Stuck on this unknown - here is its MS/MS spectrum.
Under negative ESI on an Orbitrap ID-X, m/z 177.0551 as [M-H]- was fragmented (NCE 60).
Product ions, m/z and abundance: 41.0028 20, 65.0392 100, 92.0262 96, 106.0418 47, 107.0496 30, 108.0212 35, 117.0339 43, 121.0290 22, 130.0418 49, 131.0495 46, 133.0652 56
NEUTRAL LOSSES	CO2 (carbon dioxide) to 133.0652, CH2O2 (formic acid (or H2O + CO)) to 131.0495
FORMULA	C10H10O3
SMILES	O=C(O)C1CC1c1cccc(O)c1
